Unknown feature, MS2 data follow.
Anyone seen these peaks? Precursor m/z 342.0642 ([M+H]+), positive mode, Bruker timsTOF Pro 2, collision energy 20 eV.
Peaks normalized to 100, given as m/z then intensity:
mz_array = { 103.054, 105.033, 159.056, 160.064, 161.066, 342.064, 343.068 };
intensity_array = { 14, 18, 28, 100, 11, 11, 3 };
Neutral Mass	341.0567
Fragments	159.056 C9H7N2O+, 105.033 C7H5O+
Formula	C17H12ClN3O3
Rdbe	13
Smiles	COc1cc(C#N)cc(Cl)c1OCc1nnc(-c2ccccc2)o1
